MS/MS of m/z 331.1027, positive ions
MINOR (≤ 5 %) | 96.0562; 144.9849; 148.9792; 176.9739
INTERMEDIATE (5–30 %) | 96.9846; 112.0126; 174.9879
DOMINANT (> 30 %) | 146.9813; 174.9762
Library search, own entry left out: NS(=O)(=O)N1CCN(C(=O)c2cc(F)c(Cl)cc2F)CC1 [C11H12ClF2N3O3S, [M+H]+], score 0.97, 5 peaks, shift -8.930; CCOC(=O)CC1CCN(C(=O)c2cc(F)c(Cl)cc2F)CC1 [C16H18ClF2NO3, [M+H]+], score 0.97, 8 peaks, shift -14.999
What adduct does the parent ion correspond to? [M+H]+
Chemical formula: C15H17ClF2N2O2
Main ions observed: 174.9762 C7H2ClF2O+, 146.9813 C6H2ClF2+, 112.0126 C6H2F2+
Assigned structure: NC(=O)CC1CCCN(C(=O)c2cc(F)c(Cl)cc2F)CC1
Compound: 2-[1-(4-chloro-2,5-difluorobenzoyl)azepan-4-yl]acetamide
Instrument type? Bruker timsTOF Pro 2
Which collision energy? 60 eV
CCS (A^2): 170.9
